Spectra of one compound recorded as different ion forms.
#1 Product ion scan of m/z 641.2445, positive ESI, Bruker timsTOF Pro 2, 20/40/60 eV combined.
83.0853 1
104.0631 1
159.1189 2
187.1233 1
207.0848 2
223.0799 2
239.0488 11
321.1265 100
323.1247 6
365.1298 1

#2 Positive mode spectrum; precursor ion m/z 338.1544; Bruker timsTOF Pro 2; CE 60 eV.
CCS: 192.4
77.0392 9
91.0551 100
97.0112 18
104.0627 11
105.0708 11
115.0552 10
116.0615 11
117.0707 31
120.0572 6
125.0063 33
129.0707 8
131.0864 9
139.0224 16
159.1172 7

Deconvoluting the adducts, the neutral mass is 320.1186 from 641.2445 as [2M+H]+, 320.1206 from 338.1544 as [M+NH4]+.
Question: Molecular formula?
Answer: C16H20N2O3S
Question: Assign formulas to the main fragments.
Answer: from the [2M+H]+ precursor, 321.1265 C16H21N2O3S+
Question: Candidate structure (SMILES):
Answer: Cc1nonc1CS(=O)(=O)c1ccc(C2CCCCC2)cc1
